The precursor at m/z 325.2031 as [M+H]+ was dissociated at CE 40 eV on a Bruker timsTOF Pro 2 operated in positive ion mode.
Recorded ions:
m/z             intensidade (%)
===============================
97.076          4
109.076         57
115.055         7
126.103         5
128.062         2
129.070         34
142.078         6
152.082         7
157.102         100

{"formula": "C19H24N4O", "smiles": "Cn1nccc1CCNC(=O)NC1CC2CCCc3cccc1c32"}
